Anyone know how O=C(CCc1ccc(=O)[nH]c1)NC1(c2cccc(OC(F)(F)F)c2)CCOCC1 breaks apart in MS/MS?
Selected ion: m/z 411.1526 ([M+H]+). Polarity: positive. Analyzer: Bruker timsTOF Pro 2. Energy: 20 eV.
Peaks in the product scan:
(167.0822 1.00)
(245.0788 0.40) C12H12F3O2+
(411.1536 0.39) C20H22F3N2O4+
(227.0684 0.05) C12H10F3O+
(215.0686 0.05) C11H10F3O+
(201.0528 0.03) C10H8F3O+
